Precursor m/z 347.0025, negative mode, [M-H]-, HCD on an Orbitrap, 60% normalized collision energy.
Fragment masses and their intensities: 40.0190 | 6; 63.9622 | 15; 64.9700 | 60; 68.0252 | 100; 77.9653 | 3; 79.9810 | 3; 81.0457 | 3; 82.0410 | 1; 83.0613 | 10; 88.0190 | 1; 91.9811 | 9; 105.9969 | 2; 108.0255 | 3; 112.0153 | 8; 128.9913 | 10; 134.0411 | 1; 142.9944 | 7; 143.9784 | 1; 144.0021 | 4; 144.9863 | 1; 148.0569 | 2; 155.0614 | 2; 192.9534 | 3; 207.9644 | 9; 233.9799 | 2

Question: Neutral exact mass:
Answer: 348.0095
Question: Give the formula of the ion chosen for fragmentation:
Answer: C11H9ClFN4O4S-
Question: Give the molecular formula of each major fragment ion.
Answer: 128.9913 C6H3ClF-; 91.9811 CH2NO2S-; 68.0252 C2H2N3-; 64.9700 HO2S-; 63.9622 O2S-
Question: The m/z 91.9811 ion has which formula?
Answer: CH2NO2S-
Question: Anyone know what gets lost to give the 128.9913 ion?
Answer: C5H6N4O4S
Question: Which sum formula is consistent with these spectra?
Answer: C11H10ClFN4O4S
Question: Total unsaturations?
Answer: 8
Question: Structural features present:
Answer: carboxylic acid; sulfonamide; benzene ring; aryl fluoride; aryl chloride
Question: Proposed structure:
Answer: O=C(O)c1cn(CCNS(=O)(=O)c2ccc(F)c(Cl)c2)nn1
